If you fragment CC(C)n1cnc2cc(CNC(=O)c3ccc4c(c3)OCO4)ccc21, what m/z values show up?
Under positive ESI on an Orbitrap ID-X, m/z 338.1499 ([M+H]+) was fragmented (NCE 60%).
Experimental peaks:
* 119.0598  3
* 131.0598  100
* 132.0677  3
* 149.0228  6
* 173.1067  2
* 296.1030  7
